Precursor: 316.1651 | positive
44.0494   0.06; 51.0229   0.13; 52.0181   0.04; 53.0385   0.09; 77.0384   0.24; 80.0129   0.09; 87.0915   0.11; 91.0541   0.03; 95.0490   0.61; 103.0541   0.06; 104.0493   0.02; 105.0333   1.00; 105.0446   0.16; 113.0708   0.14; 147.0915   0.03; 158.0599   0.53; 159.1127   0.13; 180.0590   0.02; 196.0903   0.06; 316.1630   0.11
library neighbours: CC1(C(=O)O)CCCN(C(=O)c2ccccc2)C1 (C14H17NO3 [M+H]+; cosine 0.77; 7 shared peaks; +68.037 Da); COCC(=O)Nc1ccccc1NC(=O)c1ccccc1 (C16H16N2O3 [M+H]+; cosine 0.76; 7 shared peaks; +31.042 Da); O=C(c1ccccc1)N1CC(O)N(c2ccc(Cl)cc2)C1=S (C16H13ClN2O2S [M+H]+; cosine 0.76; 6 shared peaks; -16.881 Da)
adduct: [M+H]+
formula: C17H21N3O3
precursor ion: C17H22N3O3+
fragments: 159.1127 C7H15N2O2+; 158.0599 C10H8NO+; 113.0708 C5H9N2O+; 105.0446 C6H5N2+; 87.0915 C4H11N2+; 80.0129 C4H2NO+; 77.0384 C6H5+; 51.0229 C4H3+
groups: tertiary amine, carbamate, benzene ring, piperazine
smiles: C(c1cnoc1-c1ccccc1)N1CCN(C(=O)OCC)CC1
name: ETHYL 4-[(5-PHENYL-1,2-OXAZOL-4-YL)METHYL]PIPERAZINE-1-CARBOXYLATE
instrument: Orbitrap ID-X, MSn scans merged into one pseudo-MS2
collision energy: merged NCE 15/20/30/40/60
